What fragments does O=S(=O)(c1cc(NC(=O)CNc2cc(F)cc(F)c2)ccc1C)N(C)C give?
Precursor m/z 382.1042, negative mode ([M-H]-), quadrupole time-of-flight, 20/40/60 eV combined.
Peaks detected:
105.058 | 10 = C7H7N-; 108.012 | 9 = C2H6NO2S-; 113.021 | 9 = C6H3F2-; 128.032 | 5 = C6H4F2N-; 140.031 | 3 = C7H4F2N-; 168.027 | 11 = C8H4F2NO-; 169.021 | 14; 213.071 | 20; 274.093 | 23; 382.105 | 100 = C17H18F2N3O3S-
CCS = 190.9
